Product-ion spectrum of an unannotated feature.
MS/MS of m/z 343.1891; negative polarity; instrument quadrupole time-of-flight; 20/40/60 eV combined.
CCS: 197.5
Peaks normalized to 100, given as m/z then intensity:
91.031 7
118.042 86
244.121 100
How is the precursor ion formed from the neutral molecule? [M-H]-. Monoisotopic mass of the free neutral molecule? 344.1961. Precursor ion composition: C17H23N6O2-. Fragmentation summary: 244.121 C12H14N5O-, 118.042 C6H4N3-. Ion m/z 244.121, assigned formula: C12H14N5O-. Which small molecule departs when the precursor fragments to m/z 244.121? C5H9NO. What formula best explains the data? C17H24N6O2. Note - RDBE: 9. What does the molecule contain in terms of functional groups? amide; urea; pyridine; piperidine. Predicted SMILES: CC(C)(C)NC(=O)N1CCC(NC(=O)c2ccc3nncn3c2)CC1.
